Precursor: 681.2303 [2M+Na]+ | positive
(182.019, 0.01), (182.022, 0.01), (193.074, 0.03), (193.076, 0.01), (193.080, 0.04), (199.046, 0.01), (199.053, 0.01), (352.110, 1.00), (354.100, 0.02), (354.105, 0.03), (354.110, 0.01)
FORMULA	C17H19N3O2S
FRAGMENTS	193.080 C10H13N2S+
RDBE	10
GROUPS	amide, benzene ring, thiazole
NAME	2-(1,2-benzoxazol-3-yl)-N-[2-(4,5-dimethyl-1,3-thiazol-2-yl)propan-2-yl]acetamide
SMILES	Cc1nc(C(C)(C)NC(=O)Cc2noc3ccccc23)sc1C
INSTRUMENT	Bruker timsTOF Pro 2
COLLISION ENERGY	20/40/60 eV combined
CCS	268.3
